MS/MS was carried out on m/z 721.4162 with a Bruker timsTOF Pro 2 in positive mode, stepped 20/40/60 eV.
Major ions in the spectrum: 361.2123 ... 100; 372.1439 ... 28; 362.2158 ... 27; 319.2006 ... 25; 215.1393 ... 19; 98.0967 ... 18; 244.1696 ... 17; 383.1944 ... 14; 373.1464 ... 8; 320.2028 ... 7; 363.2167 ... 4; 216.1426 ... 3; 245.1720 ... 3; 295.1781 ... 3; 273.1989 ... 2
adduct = [2M+H]+
formula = C20H28N2O4
fragments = 361.2123 C20H29N2O4+; 319.2006 C18H27N2O3+; 244.1696 C16H22NO+; 215.1393 C10H19N2O3+; 98.0967 C6H12N+
groups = carboxylic acid; amide; benzene ring
smiles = CC(=O)N(CC(=O)O)C1CCCN(C(=O)CCCc2ccccc2)CC1
